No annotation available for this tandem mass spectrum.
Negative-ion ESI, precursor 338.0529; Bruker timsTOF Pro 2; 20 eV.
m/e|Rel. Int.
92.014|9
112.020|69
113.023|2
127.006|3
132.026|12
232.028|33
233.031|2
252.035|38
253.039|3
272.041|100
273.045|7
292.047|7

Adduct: [M+HCOO]-
Formula: C11H11ClF3N3O
Smiles: NC(=O)C1CN(c2ccc(Cl)cn2)CC1C(F)(F)F
